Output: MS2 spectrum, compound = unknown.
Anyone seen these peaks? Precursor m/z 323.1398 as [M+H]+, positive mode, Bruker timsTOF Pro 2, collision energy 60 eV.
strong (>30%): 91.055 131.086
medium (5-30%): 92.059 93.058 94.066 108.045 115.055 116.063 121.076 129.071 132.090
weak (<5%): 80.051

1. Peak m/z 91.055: C7H7+
2. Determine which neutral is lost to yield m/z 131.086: C9H8N2O3
3. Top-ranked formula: C19H18N2O3
4. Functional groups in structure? amide; benzene ring
5. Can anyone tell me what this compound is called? N-(3-methyl-2-oxo-2,3-dihydro-1,3-benzoxazol-6-yl)-1,2,3,4-tetrahydronaphthalene-1-carboxamide
6. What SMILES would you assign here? N(C(=O)C1CCCc2ccccc21)c1ccc2c(c1)oc(=O)n2C
